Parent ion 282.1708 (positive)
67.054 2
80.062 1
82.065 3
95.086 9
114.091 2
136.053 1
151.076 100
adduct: [M+H]+
formula: C15H23NO4
fragments: 151.076 C9H11O2+, 95.086 C7H11+
smiles: CCc1cc(C(=O)N2CC(OC)CC2CO)oc1CC
instrument: Bruker timsTOF Pro 2
collision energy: 40 eV
ccs: 167.3
